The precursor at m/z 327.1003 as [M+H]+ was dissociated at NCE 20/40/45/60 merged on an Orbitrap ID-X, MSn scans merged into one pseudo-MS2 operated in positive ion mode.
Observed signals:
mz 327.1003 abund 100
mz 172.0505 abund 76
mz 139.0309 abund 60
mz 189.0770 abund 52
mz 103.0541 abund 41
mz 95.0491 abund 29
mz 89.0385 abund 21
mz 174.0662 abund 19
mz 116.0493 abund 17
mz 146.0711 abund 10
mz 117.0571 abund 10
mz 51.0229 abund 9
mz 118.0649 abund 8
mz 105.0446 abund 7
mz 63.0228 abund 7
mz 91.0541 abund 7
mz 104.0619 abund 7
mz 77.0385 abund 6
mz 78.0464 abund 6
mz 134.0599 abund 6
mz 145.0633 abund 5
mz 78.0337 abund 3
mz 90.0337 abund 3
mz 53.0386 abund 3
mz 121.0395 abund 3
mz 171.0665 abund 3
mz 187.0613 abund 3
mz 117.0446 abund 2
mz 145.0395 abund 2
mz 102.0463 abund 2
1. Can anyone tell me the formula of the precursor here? C17H16ClN4O+
2. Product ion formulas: 189.0770 C9H9N4O+; 172.0505 C9H6N3O+; 139.0309 C8H8Cl+
3. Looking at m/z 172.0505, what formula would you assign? C9H6N3O+
4. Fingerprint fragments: 91.0541 = benzyl/tropylium
5. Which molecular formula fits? C17H15ClN4O
6. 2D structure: CC(NC(=O)c1cn[nH]c1-c1cccnc1)c1ccc(Cl)cc1
